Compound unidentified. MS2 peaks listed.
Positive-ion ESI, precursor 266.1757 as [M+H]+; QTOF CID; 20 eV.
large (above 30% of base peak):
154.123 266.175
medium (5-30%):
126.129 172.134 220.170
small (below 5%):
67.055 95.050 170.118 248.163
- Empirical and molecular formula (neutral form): C15H23NO3
- Tentative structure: CC(C)(C(=O)O)C1CCCN(C(=O)C2CC=CC2)C1
